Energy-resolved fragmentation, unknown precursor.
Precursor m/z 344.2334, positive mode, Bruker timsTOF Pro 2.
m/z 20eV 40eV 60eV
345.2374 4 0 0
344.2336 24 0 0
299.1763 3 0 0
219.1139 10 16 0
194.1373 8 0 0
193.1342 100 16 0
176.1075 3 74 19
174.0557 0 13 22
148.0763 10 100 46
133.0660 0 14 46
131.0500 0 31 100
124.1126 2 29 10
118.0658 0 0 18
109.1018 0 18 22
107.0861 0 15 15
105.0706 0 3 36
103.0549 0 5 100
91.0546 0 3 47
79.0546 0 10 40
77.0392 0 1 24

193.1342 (C11H17N2O+) is most intense at low collision energy but is overtaken by 131.0500 (C9H7O+) at high collision energy.
ADDUCT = [M+H]+
FRAGMENTS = 219.1139 C12H15N2O2+; 193.1342 C11H17N2O+; 176.1075 C11H14NO+; 174.0557 C10H8NO2+; 148.0763 C9H10NO+; 133.0660 C9H9O+; 131.0500 C9H7O+; 124.1126 C8H14N+
FORMULA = C20H29N3O2
SMILES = CN(C)C(=O)c1cccc(CCNC(=O)NCC2CC3CCC2C3)c1
